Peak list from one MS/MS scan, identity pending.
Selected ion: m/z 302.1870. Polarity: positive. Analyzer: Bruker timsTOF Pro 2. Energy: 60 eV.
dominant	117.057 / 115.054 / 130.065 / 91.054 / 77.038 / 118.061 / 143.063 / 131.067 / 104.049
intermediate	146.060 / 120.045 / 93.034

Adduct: [M+H]+
Formula: C17H23N3O2
Smiles: CCC1(CNCc2ccnn2-c2ccccc2OC)COC1
Name: [(3-ethyloxetan-3-yl)methyl]({[1-(2-methoxyphenyl)-1H-pyrazol-5-yl]methyl})amine
